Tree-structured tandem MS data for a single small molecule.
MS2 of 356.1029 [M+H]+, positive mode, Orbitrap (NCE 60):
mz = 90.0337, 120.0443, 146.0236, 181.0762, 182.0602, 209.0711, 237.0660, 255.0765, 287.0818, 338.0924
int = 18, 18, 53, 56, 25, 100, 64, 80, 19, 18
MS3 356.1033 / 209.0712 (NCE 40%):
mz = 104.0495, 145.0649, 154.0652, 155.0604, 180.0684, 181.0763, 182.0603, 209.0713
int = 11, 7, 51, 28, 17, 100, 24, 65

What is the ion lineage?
C21H14N3O3+, minus C8H5NO2 gives C13H9N2O+
Assigned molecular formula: C21H13N3O3
Any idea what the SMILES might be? N1C(=O)c2cccc(O)c2-n2c(nc3ccccc3c2=O)-c2ccccc21
